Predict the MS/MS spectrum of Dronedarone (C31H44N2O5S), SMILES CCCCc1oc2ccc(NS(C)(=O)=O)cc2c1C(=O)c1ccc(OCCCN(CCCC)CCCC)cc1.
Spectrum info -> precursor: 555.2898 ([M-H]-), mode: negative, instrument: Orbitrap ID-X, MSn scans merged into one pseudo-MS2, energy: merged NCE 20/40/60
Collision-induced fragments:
strong (>30%): 308.128 [C19H18NO3-] 93.034 [C6H5O-] 277.073 307.120 [C19H17NO3-]
medium (5-30%): 306.112 [C19H16NO3-] 248.071 278.081 555.287 [C31H43N2O5S-] 305.104 [C19H15NO3-] 264.065 76.970 [CHO2S-] 263.058 276.065 65.039 [C5H5-] 92.026 [C6H4O-] 262.050
weak (<5%): 234.055 63.962 [O2S-] 78.985 [CH3O2S-] 320.128 [C20H18NO3-]
